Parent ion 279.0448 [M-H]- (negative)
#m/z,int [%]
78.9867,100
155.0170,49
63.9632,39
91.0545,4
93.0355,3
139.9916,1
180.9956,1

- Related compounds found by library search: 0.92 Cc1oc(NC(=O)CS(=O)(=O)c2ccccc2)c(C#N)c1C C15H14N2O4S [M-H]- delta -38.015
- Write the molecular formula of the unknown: C12H12N2O4S
- Which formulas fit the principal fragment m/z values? 155.0170 C7H7O2S-; 78.9867 CH3O2S-; 63.9632 O2S-
- What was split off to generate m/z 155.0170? C5H4N2O2
- Name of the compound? 2-(benzenesulfonyl)-N-(3-methyl-1,2-oxazol-5-yl)acetamide
- Structure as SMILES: Cc1cc(NC(=O)CS(=O)(=O)c2ccccc2)on1
- Instrument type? Bruker timsTOF Pro 2
- Collision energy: 40 eV
- CCS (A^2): 158.2
